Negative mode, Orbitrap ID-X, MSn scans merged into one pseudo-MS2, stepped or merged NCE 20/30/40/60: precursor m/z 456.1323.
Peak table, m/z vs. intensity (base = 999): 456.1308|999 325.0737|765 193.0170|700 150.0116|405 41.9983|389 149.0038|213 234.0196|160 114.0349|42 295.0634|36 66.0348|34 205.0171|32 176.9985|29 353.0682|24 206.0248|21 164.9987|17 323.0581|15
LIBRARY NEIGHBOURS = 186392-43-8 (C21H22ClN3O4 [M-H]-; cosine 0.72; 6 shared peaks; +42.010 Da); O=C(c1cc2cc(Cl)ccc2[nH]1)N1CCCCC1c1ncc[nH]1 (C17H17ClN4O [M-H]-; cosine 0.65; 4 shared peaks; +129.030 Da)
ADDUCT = [M-H]-
NEUTRAL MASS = 457.1404
FORMULA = C23H24ClN3O5
FRAGMENTS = 325.0737 C18H14ClN2O2-; 193.0170 C9H6ClN2O-; 150.0116 C8H5ClN-; 149.0038 C8H4ClN-; 41.9983 CNO-
CLASS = Indolecarboxylic acids and derivatives
SMILES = O=C(NC(Cc1ccccc1)C(O)C(=O)N1CC(O)C(O)C1)c1cc2cc(Cl)ccc2[nH]1
NAME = Ingliforib
